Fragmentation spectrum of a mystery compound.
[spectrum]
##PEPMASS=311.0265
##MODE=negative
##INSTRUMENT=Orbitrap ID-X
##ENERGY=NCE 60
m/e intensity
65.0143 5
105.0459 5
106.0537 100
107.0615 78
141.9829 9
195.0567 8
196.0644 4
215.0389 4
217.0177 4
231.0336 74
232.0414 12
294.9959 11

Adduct [M-H]- -> M = 311.0265 + 1.0073 = 312.0338 Da
formula_candidates=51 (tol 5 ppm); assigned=C13H13ClN2O3S; error=+0.8 ppm; rdbe=8
Interpreting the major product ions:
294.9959 C12H8ClN2O3S-, loss of CH4
107.0615 C6H7N2-, loss of C7H5ClO3S
106.0537 C6H6N2-, loss of C7H6ClO3S
105.0459 C6H5N2-, loss of C7H7ClO3S
Give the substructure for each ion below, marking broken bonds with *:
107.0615 *Nc1ccnc(C)c1
106.0537 *Nc1ccnc(C)c1
105.0459 *Nc1ccnc(C)c1
What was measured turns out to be COc1ccc(Cl)cc1S(=O)(=O)Nc1ccnc(C)c1, i.e. C13H13ClN2O3S.
